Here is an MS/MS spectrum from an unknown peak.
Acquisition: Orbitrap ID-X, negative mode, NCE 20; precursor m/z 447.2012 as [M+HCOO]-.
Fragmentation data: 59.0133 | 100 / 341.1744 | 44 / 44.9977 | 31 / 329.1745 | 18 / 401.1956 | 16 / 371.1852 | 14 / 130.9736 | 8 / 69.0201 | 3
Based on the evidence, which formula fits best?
C23H30O6
Suggested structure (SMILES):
C(C)(=O)OCC(=O)C1(O)CCC2C3CCC4=CC(=O)CCC4(C)C3C(=O)CC21C
Molecule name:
Cortisone acetate
